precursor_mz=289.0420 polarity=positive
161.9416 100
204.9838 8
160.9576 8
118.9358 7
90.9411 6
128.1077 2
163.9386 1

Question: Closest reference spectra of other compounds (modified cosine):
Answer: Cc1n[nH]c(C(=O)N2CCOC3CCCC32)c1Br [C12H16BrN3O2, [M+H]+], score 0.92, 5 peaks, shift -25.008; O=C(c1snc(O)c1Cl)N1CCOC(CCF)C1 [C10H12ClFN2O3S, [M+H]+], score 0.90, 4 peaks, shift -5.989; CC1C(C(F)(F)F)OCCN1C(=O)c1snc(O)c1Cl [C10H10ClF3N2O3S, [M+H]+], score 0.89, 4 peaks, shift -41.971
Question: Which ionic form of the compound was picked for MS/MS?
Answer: [M+H]+
Question: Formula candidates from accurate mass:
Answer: C8H16O7S2 (+3.4 ppm), C11H13ClN2O3S (+4.1 ppm), C12H5F5N2O (+8.7 ppm); 61 CHNOPSFCl formulas within 10 ppm
Question: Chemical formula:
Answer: C11H13ClN2O3S
Question: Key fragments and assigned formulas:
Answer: 204.9838 C6H6ClN2O2S+, 161.9416 C4HClNO2S+, 160.9576 C4H2ClN2OS+, 118.9358 C3ClOS+
Question: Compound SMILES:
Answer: O=C(c1snc(O)c1Cl)N1CCOCC12CCC2
Question: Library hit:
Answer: 4-chloro-5-{8-oxa-5-azaspiro[3.5]nonane-5-carbonyl}-1,2-thiazol-3-ol
Question: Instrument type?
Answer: Bruker timsTOF Pro 2
Question: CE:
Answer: 40 eV
